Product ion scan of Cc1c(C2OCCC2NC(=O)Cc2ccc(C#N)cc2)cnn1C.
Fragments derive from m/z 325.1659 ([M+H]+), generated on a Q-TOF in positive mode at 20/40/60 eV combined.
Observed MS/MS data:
dominant, over 30%: m/z 86.061 [C4H8NO+]	97.077 [C5H9N2+]	116.050 [C8H6N+]	164.119 [C9H14N3+]	182.130 [C9H16N3O+]	229.098 [C13H13N2O2+]	325.167 [C18H21N4O2+]
intermediate, 5 to 30%: m/z 89.039 [C7H5+]	109.077 [C6H9N2+]	123.092 [C7H11N2+]	137.072 [C7H9N2O+]	147.092 [C9H11N2+]	152.119 [C8H14N3+]	165.103 [C9H13N2O+]	307.156 [C18H19N4O+]
minor, up to 5%: m/z 95.061 [C5H7N2+]	121.077 [C7H9N2+]	132.069 [C8H8N2+]	135.093 [C8H11N2+]	137.108 [C8H13N2+]
CCS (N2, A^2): 179.8
